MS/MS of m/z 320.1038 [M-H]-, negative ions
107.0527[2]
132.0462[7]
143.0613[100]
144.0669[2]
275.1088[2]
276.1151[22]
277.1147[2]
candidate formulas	C18H15N3O3 (-0.8 ppm), C18H18ClF2N (+4.6 ppm), C16H20NO4P (-6.0 ppm), C8H18F3N5O3S (+8.8 ppm), C11H23F3NO2PS (-8.9 ppm); 52 CHNOPSFCl formulas within 10 ppm
formula	C18H15N3O3
precursor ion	C18H14N3O3-
groups	carboxylic acid, amide, benzene ring, imidazole
smiles	O=C(O)Cc1cccc(NC(=O)c2ccc(-n3ccnc3)cc2)c1
instrument	Bruker timsTOF Pro 2
collision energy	40 eV
ccs	182.0
